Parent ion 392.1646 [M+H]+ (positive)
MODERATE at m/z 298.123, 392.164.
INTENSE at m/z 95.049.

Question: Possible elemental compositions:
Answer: C19H25N3O4S (+1.9 ppm), C18H28Cl2FN3O (-5.2 ppm), C15H31ClFNO5S (-5.7 ppm), C20H26NO5P (+6.3 ppm); 105 CHNOPSFCl formulas within 10 ppm
Question: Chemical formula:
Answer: C19H25N3O4S
Question: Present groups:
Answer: lactam; tertiary amine; sulfonamide; benzene ring; furan
Question: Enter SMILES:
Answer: c1cc2c(cc1S(=O)(=O)N(CCN(C)C)Cc1ccc(C)o1)CCC(=O)N2
Question: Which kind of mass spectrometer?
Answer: Bruker timsTOF Pro 2
Question: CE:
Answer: 20/40/60 eV combined
Question: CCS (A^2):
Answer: 195.0
